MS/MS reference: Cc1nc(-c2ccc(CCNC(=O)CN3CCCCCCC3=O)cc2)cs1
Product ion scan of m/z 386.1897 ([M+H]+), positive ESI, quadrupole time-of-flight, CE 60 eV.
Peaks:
above 30% of base peak: [112.1123 [C7H14N+] 140.1071 [C8H14NO+]]
5-30%: [81.0697 [C6H9+] 83.0854 [C6H11+] 96.0809 [C6H10N+]]
below 5%: [70.0652 [C4H8N+] 84.0806 [C5H10N+] 95.0858 [C7H11+]]
Collision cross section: 186.5
